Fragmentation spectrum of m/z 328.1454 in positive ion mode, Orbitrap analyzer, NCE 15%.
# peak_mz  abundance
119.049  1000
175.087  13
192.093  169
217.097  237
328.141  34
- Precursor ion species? [M+H]+
- Enter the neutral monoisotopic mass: 327.1383
- So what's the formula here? C18H18FN3O2
- MS2 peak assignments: 217.097 C12H13N2O2+; 192.093 C10H11FN3+; 119.049 C8H7O+
- How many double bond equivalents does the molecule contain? 11
- Report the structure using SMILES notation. CC(CC(=O)Nc1ccc(F)cc1)=NNC(=O)c1ccccc1C
